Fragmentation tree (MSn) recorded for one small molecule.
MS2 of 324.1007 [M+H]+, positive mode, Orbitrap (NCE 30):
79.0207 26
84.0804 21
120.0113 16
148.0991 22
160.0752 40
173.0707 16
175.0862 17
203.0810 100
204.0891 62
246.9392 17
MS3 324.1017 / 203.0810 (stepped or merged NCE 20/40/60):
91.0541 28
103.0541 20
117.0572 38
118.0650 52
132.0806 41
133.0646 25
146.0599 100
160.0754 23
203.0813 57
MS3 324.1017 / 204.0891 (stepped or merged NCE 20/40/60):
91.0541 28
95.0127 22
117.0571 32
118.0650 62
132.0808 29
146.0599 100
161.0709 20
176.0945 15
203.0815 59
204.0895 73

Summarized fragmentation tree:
C14H18N3O4S+, minus C3H7NO2S gives C11H11N2O2+
C14H18N3O4S+, minus C3H6NO2S gives C11H12N2O2+
Formula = C14H17N3O4S
Smiles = O=C1CC(c2ccc(NS(=O)(=O)N3CCC3)cc2)CC(=O)N1
